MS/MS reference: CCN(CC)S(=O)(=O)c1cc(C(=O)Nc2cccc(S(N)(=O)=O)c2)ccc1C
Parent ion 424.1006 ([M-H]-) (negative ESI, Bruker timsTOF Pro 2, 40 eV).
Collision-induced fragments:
288.0577 999
197.0026 612 C7H5N2O3S-
424.1011 316 C18H22N3O5S2-
208.0769 172 C14H10NO-
79.9811 110 H2NO2S-
133.0413 77
272.0396 72 C14H10NO3S-
224.0951 68
Collision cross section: 202.9
